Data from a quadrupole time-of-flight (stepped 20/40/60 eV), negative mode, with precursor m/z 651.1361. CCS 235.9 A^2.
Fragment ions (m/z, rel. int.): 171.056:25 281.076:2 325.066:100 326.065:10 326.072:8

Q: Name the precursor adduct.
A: [2M-H]-
Q: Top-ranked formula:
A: C17H14N2O3S
Q: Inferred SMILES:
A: O=C(O)CC(NC(=O)c1ccc2ncccc2c1)c1cccs1
Q: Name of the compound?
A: 3-[(quinolin-6-yl)formamido]-3-(thiophen-2-yl)propanoic acid
